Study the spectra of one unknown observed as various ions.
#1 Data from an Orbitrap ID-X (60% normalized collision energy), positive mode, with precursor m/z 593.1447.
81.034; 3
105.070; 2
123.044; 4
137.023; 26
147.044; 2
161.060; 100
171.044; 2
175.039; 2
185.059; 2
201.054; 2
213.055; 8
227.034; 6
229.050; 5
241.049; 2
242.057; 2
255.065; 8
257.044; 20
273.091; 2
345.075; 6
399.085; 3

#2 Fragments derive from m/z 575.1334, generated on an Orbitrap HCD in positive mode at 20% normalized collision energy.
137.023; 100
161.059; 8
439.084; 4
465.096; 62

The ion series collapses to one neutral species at 592.1374 from 593.1447 as [M+H]+; 592.1367 from 575.1334 as [M+H-H2O]+.
Molecular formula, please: C34H24O10
Which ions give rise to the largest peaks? from the [M+H-H2O]+ precursor, 465.096 C28H17O7+; 161.059 C10H9O2+; 137.023 C7H5O3+
Which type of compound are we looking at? Phenylpropanoids and polyketides > 2-arylbenzofuran flavonoids
In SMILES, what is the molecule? CC12CC(c3ccc(O)cc3O1)C13OC1(c1ccc(O)cc1O)Oc1cc(-c4cc5ccc(O)cc5o4)cc(O)c1C3C2=O
Name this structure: Mulberrofuran q
Anyone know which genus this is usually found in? Morus
